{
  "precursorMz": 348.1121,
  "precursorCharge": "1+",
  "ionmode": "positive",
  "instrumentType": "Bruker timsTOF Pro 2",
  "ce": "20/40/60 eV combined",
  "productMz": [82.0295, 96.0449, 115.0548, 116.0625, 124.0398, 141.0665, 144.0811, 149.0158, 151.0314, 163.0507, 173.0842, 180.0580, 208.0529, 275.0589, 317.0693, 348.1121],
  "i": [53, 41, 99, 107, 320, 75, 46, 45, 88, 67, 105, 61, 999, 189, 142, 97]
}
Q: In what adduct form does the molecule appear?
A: [M+H]+
Q: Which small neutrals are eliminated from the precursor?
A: CH5N (methylamine) to 317.0693
Q: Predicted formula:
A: C17H18ClN3O3
Q: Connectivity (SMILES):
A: Cc1nc(C(=O)NC2CC(=O)N(C)C2c2ccc(Cl)cc2)c(C)o1
